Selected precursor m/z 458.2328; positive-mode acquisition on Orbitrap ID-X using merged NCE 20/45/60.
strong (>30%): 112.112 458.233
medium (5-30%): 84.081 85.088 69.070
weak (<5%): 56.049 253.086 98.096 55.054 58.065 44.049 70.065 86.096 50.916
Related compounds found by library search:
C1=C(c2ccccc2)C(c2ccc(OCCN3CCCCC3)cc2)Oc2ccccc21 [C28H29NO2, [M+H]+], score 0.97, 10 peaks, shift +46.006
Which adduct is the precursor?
[M+H]+
Neutral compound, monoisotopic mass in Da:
457.2253
Which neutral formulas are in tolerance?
C29H31NO4 (+0.5 ppm), C18H33F6NO5 (-1.7 ppm), C22H28FN7O3 (+3.8 ppm); 63 CHNOPSFCl formulas within 5 ppm
Identify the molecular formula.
C29H31NO4
Class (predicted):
Hydroxyflavonoids
Report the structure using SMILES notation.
CC1=C(c2ccc(O)cc2)C(c2ccc(OCCN3CCCCC3)cc2)Oc2cc(O)ccc21
Name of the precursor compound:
rac-Acolbifene
